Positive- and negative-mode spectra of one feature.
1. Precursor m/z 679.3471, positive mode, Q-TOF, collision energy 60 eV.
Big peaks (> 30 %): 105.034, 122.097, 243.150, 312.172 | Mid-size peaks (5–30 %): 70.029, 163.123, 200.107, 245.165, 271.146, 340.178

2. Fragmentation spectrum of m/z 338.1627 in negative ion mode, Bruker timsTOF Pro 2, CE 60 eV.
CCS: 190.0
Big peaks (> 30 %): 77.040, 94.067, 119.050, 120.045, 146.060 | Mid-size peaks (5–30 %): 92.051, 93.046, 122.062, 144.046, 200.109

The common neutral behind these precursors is 339.1699 from 679.3471 as [2M+H]+, 339.1700 from 338.1627 as [M-H]-.
Q: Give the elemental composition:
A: C18H21N5O2
Q: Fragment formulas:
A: from the [M-H]- precursor, 146.060 C9H8NO-, 120.045 C7H6NO-, 119.050 C8H7O-, 94.067 C6H8N-, 77.040 C6H5-
Q: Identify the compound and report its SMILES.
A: O=C(c1ccccc1)N1CCC2(CCN(C(=O)c3c[nH]nn3)CC2)C1
